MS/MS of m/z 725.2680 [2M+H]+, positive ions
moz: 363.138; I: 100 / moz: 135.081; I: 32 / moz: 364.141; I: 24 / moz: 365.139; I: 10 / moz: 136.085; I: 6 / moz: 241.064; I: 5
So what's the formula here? C18H22N2O4S. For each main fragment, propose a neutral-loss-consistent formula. 241.064 C10H13N2O3S+; 135.081 C9H11O+. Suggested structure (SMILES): c1c(C(=O)N(C)Cc2ccc(OCC)cc2)cccc1S(=O)(=O)NC. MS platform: Bruker timsTOF Pro 2. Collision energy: 20 eV. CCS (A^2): 261.1.
